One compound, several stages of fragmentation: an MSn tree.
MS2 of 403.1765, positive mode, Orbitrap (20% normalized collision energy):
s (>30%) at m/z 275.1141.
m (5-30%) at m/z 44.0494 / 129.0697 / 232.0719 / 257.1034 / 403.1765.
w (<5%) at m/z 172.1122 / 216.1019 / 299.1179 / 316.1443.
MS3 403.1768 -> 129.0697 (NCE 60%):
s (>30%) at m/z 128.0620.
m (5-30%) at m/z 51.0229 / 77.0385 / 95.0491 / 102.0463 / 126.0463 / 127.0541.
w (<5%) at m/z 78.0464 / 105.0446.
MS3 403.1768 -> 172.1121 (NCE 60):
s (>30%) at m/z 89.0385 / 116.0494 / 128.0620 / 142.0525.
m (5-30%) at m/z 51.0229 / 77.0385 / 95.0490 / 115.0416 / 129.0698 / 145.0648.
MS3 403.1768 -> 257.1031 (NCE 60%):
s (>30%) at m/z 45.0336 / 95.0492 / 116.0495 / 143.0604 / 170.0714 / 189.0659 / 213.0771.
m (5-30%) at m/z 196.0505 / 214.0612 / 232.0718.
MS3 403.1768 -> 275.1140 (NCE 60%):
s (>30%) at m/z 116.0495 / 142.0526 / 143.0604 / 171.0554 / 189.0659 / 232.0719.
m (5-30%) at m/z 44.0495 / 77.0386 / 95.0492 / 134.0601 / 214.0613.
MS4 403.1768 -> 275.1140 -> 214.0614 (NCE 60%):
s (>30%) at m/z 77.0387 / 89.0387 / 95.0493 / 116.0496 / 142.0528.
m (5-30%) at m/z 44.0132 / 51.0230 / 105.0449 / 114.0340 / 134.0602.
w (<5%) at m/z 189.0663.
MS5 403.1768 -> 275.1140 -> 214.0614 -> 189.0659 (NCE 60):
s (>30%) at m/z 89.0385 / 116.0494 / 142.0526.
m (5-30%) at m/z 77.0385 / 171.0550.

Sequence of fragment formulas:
C23H23N4O3+ -(C13H14N4O3)-> C10H9+
C23H23N4O3+ -(C11H9N3O3)-> C12H14N+
C23H23N4O3+ -(C10H10O)-> C13H13N4O2+
C23H23N4O3+ -(C10H8)-> C13H15N4O3+ -(C2H7NO)-> C11H8N3O2+
1. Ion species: [M+H]+
2. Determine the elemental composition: C23H22N4O3
3. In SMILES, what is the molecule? c1ccc(-n2nc(C(=O)N3CCOC4(CCc5ccccc54)C3)cc2C(N)=O)cc1
